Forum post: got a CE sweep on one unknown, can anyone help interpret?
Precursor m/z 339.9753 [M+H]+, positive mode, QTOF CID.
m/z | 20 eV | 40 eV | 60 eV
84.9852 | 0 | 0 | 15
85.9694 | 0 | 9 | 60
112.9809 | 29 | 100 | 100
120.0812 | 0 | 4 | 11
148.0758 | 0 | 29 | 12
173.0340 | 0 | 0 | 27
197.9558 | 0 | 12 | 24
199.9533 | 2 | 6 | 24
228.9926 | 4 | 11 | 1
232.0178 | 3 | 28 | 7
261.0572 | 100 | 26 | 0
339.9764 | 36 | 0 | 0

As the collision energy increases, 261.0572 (C12H11N3O2S+) gives way to 112.9809 (C3HN2OS+) as the dominant ion.
{"fragments": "261.0572 C12H11N3O2S+, 232.0178 C10H6N3O2S+, 197.9558 C7H5BrNO+, 148.0758 C9H10NO+, 120.0812 C8H10N+, 112.9809 C3HN2OS+, 84.9852 C2HN2S+", "formula": "C12H10BrN3O2S", "smiles": "CC1CN(C(=O)c2cnsn2)c2cc(Br)ccc2O1"}
